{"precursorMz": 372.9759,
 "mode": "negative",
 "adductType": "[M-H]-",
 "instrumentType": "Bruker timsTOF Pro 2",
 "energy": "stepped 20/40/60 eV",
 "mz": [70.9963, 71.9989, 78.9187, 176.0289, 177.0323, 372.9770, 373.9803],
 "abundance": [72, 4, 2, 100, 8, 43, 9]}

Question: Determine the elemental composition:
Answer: C15H11BrN4OS
Question: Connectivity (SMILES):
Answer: c1ccnc(-c2nc(C)c(C(=O)Nc3ccc(Br)cc3)s2)n1
